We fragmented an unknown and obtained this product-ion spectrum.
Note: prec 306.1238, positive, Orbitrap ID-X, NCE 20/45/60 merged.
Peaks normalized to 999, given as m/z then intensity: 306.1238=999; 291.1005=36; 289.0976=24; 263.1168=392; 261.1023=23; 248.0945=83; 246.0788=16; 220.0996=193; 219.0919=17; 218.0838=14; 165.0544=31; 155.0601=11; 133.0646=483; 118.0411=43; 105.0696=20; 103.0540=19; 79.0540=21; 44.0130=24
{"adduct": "[M+H]+", "formula": "C18H15N3O2", "rdbe": "13", "groups": "amide, methoxy, benzene ring, pyrimidine", "smiles": "COc1ccc(-c2ccnc(-c3ccc(C(N)=O)cc3)n2)cc1"}
